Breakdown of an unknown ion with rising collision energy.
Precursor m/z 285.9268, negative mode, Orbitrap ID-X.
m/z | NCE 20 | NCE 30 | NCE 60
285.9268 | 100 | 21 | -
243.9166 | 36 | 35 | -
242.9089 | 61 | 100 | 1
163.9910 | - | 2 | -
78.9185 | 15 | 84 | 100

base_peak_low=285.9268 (C10H6BrClNO2-); base_peak_high=78.9185 (Br-)
Adduct: [M-H]-
Formula: C10H7BrClNO2
Smiles: CC(=O)Oc1c[nH]c2ccc(Br)c(Cl)c12
